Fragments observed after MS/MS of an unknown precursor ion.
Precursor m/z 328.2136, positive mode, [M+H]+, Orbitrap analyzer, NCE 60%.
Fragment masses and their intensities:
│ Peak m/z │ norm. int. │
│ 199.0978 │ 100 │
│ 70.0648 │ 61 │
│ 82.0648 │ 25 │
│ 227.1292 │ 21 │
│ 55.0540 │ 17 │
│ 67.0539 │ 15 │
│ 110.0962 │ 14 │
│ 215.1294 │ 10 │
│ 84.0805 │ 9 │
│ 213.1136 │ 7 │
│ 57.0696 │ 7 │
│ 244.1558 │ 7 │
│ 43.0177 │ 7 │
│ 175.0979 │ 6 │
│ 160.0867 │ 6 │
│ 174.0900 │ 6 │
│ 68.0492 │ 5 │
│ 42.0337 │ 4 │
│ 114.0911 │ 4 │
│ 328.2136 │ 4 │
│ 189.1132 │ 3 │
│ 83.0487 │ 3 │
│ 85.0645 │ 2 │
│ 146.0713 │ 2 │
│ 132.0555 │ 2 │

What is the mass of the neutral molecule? 327.2059. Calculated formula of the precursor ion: C18H26N5O+. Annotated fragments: 227.1292 C13H15N4+; 215.1294 C12H15N4+; 199.0978 C11H11N4+; 110.0962 C7H12N+; 82.0648 C5H8N+; 70.0648 C4H8N+; 67.0539 C5H7+; 55.0540 C4H7+. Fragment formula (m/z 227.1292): C13H15N4+. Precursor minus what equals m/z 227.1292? C5H11NO. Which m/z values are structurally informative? 70.0648 = pyrrolinium (proline/pyrrolidine immonium), 57.0696 = butyl cation. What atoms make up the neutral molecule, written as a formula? C18H25N5O. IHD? 9. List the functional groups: tertiary amine; pyrrolidine; pyrazole. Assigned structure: c1cn2nc(C3CC3)cc2c(NC2CCN(C3CCOCC3)C2)n1.
